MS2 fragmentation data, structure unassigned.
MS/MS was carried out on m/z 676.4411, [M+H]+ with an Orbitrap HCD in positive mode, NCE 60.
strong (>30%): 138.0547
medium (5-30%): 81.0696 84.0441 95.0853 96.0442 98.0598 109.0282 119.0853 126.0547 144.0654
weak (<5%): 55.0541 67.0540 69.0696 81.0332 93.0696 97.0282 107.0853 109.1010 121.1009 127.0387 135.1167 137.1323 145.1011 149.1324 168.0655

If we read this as [M+H]+, the neutral should be 676.4411 - 1.0073 = 675.4338 Da.
143 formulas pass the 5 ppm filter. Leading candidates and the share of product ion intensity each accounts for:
C33H62ClN5O7 +0.1 ppm, 100%
C32H62N5O8P +0.3 ppm, 100%
C38H61NO9 -1.2 ppm, 100%
Candidate C38H61NO9 preferred (-1.2 ppm, RDBE 9); candidates such as C33H62ClN5O7 achieve the same coverage only with more heteroatom kinds.
Annotated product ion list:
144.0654 C6H10NO3+, loss of C32H52O6
138.0547 C7H8NO2+, loss of C31H54O7
126.0547 C6H8NO2+, loss of C32H54O7
98.0598 C5H8NO+, loss of C33H54O8
96.0442 C5H6NO+, loss of C33H56O8
95.0853 C7H11+, loss of C31H51NO9
84.0441 C4H6NO+, loss of C34H56O8
The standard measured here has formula C38H61NO9 and structure CC(=O)NC1C(OC2CCC3(C)C(CCC4(C)C3CC=C3C5CC(C)(C)CCC5(C(=O)O)C(O)CC34C)C2(C)C)OC(CO)C(O)C1O.
Identify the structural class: Terpene glycosides
